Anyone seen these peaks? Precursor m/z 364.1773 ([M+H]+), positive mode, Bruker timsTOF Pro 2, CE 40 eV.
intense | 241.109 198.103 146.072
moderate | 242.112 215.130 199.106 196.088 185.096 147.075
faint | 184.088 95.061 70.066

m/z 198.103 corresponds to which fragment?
C12H12N3+
So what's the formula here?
C20H21N5O2
Q: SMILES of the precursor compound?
COc1ccc(NC(=O)N2CCCC2c2nc(-c3ccccc3)n[nH]2)cc1
